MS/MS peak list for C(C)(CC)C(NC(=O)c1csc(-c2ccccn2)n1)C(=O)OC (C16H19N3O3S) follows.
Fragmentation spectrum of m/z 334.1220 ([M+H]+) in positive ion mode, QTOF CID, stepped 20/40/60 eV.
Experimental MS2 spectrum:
strong (>30%): 161.0172 [C8H5N2S+] 189.0129 [C9H5N2OS+] 274.1016 [C14H16N3OS+]
medium (5-30%): 78.0343 [C5H4N+] 122.0064 206.0391 [C9H8N3OS+] 334.1229 [C16H20N3O3S+]
weak (<5%): 134.0065 207.0335
CCS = 179.0
